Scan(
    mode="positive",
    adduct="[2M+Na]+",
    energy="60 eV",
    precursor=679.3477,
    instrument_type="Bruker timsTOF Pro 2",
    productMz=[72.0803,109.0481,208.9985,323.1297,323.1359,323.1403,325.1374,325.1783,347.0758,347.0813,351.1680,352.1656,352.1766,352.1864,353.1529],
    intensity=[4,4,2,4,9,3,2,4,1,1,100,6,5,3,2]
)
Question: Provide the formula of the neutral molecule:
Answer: C19H24N2O3
Question: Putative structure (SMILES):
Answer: CC(=O)N1CC(O)CC1C(=O)N1Cc2ccccc2C2(CCC2)C1
